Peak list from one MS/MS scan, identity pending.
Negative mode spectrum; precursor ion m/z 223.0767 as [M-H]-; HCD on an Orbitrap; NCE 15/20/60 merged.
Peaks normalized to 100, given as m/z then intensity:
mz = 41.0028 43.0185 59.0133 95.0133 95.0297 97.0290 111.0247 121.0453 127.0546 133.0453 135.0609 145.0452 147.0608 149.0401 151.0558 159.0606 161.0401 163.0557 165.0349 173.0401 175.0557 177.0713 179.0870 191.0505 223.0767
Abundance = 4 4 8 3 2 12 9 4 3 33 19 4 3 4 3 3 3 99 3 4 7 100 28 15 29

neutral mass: 224.0849
fragments: 177.0713 C11H10FO-; 163.0557 C10H8FO-; 133.0453 C9H6F-
neutral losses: CH2O2 (formic acid (or H2O + CO)) to 177.0713
diagnostic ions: 59.0133 = acetate or sugar cross-ring ion
formula: C12H13FO3
smiles: O=C(O)C1(c2ccc(F)cc2)CCOCC1
